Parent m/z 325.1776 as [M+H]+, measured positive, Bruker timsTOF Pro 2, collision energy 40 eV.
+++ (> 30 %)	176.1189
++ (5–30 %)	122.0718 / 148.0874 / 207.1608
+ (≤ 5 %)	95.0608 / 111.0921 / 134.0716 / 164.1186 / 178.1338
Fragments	207.1608 C11H19N4+; 176.1189 C10H14N3+; 148.0874 C8H10N3+; 122.0718 C6H8N3+
Formula	C17H20N6O
Smiles	Cc1ccc(N2CCCC(N(C)C(=O)c3cc(C#N)c[nH]3)C2)nn1
Name	4-cyano-N-methyl-N-[1-(6-methylpyridazin-3-yl)piperidin-3-yl]-1H-pyrrole-2-carboxamide
